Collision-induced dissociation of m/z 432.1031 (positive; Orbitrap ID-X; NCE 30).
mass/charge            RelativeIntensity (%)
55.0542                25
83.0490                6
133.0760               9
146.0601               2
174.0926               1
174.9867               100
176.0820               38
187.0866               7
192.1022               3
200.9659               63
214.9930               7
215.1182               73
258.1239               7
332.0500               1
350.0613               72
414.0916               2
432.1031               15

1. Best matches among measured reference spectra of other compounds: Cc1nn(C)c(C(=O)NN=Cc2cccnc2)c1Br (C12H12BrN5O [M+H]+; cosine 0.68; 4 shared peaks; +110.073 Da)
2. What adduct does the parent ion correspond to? [M+H]+
3. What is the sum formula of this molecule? C19H22BrN5O2
4. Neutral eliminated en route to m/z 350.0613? C5H6O
5. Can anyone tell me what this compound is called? N-(3-{N-[(4-bromo-1,3-dimethyl-1H-pyrazol-5-yl)carbonyl]ethanehydrazonoyl}phenyl)cyclobutanecarboxamide
6. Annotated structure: c1ccc(NC(=O)C2CCC2)cc1C(C)=NNC(=O)c1c(Br)c(C)nn1C
